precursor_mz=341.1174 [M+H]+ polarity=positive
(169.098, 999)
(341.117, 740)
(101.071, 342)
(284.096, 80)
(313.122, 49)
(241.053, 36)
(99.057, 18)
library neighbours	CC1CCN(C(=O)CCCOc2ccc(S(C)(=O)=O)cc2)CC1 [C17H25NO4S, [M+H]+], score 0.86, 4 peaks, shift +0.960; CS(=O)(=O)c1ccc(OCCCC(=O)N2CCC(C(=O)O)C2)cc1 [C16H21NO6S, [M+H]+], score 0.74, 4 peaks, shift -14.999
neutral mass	340.1093
candidate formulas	C15H18ClFN4O2 (-0.3 ppm), C9H19F3N2O8 (+2.3 ppm), C15H20N2O5S (+2.4 ppm); 82 CHNOPSFCl formulas within 10 ppm
formula	C15H20N2O5S
fragments	284.096 C13H18NO4S+, 169.098 C8H13N2O2+, 101.071 C4H9N2O+
smiles	CS(=O)(=O)c1ccc(OCCCC(=O)N2CCNC(=O)C2)cc1
instrument	Bruker timsTOF Pro 2
collision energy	20 eV
ccs	162.8
